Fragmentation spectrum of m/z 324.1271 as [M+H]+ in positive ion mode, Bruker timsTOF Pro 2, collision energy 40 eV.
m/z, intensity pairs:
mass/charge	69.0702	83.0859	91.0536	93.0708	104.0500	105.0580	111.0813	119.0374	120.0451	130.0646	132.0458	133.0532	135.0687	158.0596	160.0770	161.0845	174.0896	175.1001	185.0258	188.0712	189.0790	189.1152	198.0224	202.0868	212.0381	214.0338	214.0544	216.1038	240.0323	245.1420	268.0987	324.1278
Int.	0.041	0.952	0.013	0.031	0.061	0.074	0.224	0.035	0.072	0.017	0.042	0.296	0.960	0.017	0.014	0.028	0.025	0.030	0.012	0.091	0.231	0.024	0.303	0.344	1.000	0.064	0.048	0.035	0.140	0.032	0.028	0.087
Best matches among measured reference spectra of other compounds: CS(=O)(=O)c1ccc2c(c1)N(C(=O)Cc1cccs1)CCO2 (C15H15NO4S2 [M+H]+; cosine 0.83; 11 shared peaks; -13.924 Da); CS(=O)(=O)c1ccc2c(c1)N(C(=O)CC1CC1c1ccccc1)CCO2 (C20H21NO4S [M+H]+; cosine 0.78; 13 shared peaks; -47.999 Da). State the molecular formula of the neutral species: C16H21NO4S. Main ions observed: 212.0381 C9H10NO3S+, 135.0687 C8H9NO+, 83.0859 C6H11+. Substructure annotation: amide, sulfone, benzene ring. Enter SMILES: C=C(C)CC(C)C(=O)N1CCOc2ccc(S(C)(=O)=O)cc21.
